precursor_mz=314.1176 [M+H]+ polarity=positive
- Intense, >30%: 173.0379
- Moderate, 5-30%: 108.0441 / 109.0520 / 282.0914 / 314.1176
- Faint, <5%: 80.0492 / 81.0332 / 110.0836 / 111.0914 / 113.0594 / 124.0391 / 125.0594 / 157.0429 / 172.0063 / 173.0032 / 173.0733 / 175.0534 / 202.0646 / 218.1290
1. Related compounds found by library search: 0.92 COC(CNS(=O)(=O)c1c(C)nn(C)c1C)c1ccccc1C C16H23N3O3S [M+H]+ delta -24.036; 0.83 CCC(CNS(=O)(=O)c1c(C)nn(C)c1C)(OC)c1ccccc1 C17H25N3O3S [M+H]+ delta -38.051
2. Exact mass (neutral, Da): 313.1096
3. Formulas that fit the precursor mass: C21H15NO2 (+0.1 ppm), C13H19N3O4S (+2.2 ppm), C8H14F3N7O3 (-2.2 ppm), C11H24NO5PS (-3.1 ppm); 24 CHNOPSFCl formulas within 5 ppm
4. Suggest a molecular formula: C13H19N3O4S
5. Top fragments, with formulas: 282.0914 C12H16N3O3S+, 173.0379 C6H9N2O2S+, 109.0520 C6H7NO+
6. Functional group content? methoxy, sulfonamide, furan, pyrazole
7. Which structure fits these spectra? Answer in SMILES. COC(CNS(=O)(=O)c1c(C)nn(C)c1C)c1ccco1
8. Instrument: Orbitrap ID-X
9. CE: NCE 20
